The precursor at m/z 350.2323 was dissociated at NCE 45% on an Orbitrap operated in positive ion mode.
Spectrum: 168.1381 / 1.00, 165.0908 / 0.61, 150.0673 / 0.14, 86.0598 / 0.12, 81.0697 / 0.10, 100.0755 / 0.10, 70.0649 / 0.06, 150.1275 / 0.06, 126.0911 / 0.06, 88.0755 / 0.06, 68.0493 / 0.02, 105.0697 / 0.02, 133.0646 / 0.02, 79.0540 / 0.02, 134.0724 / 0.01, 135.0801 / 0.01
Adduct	[M+H]+
Formula	C20H31NO4
Precursor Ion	C20H32NO4+
Diagnostic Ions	70.0649 = pyrrolinium (proline/pyrrolidine immonium)
Class	Tyrosols and derivatives
Smiles	COc1ccc(CCOC2CCCCC2N2CCC(O)C2)cc1OC
Name	Vernakalant
